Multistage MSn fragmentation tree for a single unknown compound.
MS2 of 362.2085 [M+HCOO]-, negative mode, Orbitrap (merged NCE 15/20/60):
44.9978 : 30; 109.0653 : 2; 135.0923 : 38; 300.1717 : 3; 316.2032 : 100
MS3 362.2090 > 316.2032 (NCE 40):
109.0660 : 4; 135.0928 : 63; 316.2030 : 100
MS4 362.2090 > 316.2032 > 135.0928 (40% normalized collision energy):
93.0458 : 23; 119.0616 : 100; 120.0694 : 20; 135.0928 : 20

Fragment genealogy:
C19H28N3O4- -(CH2O2)-> C18H26N3O2- -(C10H15NO2)-> C8H11N2-
What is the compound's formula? C18H27N3O2. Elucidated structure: C(C)(C)c1cncc(NC(=O)C2CCC(C(=O)N(C)C)CC2)c1.
